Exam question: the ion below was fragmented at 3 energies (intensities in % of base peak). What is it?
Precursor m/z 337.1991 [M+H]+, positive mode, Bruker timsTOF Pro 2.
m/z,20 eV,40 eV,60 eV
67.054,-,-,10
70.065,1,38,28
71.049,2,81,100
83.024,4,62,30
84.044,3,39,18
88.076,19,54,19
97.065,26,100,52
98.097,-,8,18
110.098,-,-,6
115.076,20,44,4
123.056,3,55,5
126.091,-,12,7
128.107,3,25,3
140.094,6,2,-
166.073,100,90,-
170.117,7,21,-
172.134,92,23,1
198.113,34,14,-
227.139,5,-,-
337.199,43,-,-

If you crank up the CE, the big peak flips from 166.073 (C6H8N5O+) to 71.049 (C4H7O+).
formula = C15H24N6O3
smiles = C1(C)OCCC12CN(C(=O)NCc1nnnn1C1CC1)CC(C)O2
